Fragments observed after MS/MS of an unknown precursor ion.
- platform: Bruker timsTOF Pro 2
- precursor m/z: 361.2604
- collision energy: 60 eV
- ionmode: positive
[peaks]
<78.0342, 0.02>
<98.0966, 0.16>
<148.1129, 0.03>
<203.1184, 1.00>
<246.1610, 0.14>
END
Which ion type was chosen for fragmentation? [M+H]+. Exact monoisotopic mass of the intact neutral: 360.2525. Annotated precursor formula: C20H33N4O2+. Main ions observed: 246.1610 C14H20N3O+, 203.1184 C12H15N2O+, 98.0966 C6H12N+. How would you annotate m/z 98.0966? C6H12N+. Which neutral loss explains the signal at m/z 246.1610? C6H13NO. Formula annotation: C20H32N4O2. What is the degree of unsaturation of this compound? 7. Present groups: amide, tertiary amine, aniline nitrogen, pyridine, piperidine, morpholine. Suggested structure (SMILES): CC1CCN(c2ccc(C(=O)NCCN3CCOCC3(C)C)cn2)CC1.
